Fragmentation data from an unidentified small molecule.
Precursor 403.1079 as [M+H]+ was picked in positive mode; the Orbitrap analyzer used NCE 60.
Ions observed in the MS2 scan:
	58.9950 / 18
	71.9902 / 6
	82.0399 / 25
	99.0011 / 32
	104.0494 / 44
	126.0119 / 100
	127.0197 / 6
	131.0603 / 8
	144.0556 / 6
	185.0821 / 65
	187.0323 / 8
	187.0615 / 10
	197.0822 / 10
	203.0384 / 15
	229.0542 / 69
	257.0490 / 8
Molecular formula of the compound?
C19H14N8OS
Output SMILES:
O=c1cc(CSc2nnnn2-c2ccccc2)nc2nc(-c3ccccc3)[nH]n12
